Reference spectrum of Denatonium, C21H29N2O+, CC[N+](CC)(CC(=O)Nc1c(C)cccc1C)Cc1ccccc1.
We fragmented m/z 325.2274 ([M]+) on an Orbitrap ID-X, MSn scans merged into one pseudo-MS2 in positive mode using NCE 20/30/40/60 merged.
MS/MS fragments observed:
strong (>30%): 91.054 86.096 65.039
medium (5-30%): 233.165 325.228 84.081 58.065
weak (<5%): 63.023
